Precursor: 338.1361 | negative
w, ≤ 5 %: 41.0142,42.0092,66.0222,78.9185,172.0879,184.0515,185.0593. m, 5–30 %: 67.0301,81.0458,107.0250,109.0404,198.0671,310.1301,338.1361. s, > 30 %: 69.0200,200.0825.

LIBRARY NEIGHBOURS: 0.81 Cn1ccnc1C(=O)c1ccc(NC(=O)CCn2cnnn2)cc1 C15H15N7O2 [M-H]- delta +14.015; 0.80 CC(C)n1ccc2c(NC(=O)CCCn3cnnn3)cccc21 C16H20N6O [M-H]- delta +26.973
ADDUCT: [M-H]-
NEUTRAL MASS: 339.1444
FORMULA: C16H17N7O2
FRAGMENTS: 200.0825 C11H10N3O-, 198.0671 C11H8N3O-, 69.0200 CHN4-
SMILES: Cn1ccnc1C(=O)c1cccc(NC(=O)CCCn2cnnn2)c1
INSTRUMENT: Orbitrap ID-X, MSn scans merged into one pseudo-MS2
COLLISION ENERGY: NCE 15/20/40/60 merged
